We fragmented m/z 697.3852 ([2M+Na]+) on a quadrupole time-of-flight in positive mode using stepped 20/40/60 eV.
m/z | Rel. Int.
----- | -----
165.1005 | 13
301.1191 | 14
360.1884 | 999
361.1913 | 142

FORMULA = C15H26F3N3O2
GROUPS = amide, urea, piperidine, trifluoromethyl
SMILES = CNC(=O)C1CCCN(C(=O)NC(CC(C)(C)C)C(F)(F)F)C1
